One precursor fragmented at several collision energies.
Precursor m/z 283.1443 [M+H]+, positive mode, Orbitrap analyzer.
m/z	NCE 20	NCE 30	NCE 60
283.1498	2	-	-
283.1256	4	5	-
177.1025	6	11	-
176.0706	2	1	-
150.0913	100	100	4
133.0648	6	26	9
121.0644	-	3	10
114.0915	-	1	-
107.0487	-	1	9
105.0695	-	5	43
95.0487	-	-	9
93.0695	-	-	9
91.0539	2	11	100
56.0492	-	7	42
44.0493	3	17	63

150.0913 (C9H12NO+) rules the low-energy spectrum, and 91.0539 (C7H7+) rules the high-energy one.
1. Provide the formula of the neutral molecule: C17H18N2O2
2. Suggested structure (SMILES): O=C(NCc1ccccc1)N1CCOc2ccccc2C1
